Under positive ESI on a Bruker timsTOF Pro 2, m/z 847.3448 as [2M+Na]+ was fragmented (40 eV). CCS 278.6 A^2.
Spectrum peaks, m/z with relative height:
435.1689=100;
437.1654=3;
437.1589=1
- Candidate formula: C18H28N4O5S
